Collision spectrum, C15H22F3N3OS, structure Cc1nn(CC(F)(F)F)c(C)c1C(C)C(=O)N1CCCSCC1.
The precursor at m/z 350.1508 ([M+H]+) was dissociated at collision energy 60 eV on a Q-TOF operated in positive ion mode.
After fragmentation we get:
80.050 = 6 <C5H6N+>
81.057 = 5 <C5H7N+>
82.065 = 4 <C5H8N+>
94.066 = 5
96.082 = 9 <C6H10N+>
104.032 = 4
121.077 = 9
122.085 = 15
124.038 = 19
130.047 = 8
135.093 = 28
150.053 = 42
164.069 = 5
165.083 = 12 <C9H10FN2+>
185.089 = 14 <C9H11F2N2+>
205.096 = 100 <C9H12F3N2+>
